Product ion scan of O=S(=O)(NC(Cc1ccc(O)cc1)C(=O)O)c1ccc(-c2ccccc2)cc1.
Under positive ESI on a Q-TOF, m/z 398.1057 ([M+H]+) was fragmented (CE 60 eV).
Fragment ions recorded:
153.0698 / 0.92 [C12H9+]; 152.0622 / 1.00 [C12H8+]; 151.0580 / 0.09; 151.0550 / 0.05 [C12H7+]; 141.0713 / 0.05; 136.0770 / 0.18 [C8H10NO+]; 135.0694 / 0.05 [C8H9NO+]; 134.0593 / 0.03 [C8H8NO+]; 127.0564 / 0.04; 123.0438 / 0.03; 119.0495 / 0.12 [C8H7O+]; 117.0570 / 0.02 [C8H7N+]; 116.0513 / 0.03; 115.0523 / 0.02 [C9H7+]; 107.0481 / 0.04 [C7H7O+]; 95.0489 / 0.07 [C6H7O+]; 91.0547 / 0.51 [C7H7+]; 65.0394 / 0.02 [C5H5+]
